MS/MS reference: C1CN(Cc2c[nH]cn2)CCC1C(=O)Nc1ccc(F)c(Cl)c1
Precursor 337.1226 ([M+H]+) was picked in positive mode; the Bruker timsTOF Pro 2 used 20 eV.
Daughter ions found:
Ion m/z;Abund
337.1234;100
257.0859;58
192.1136;44
203.1186;21
112.0760;19
81.0449;7
Ion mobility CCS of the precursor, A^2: 182.4
